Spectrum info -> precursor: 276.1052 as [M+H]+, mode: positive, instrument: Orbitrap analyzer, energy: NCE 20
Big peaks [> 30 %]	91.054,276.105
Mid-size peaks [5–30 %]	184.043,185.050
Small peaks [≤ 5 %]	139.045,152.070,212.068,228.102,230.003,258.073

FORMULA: C15H17NO2S
SMILES: COc1cc(C)nc(OC)c1SCc1ccccc1
